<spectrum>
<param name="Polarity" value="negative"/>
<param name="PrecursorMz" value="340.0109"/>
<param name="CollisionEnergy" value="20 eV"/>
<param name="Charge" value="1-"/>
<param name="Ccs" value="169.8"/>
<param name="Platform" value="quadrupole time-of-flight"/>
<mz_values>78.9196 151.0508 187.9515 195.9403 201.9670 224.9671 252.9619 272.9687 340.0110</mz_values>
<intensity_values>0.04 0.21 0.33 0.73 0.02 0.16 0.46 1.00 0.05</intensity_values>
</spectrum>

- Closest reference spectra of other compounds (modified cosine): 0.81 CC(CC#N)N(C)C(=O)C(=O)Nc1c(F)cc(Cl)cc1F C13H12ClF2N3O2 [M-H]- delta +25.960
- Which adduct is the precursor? [M-H]-
- Neutral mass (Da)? 341.0175
- Predicted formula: C13H13BrFN3O2
- Main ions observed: 272.9687 C9H7BrFN2O2-; 252.9619 C9H6BrN2O2-; 224.9671 C8H6BrN2O-; 195.9403 C7H3BrNO-; 187.9515 C6H4BrFN-; 151.0508 C7H7N2O2-; 78.9196 Br-
- Molecular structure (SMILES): CC(CC#N)N(C)C(=O)C(=O)Nc1cc(Br)ccc1F
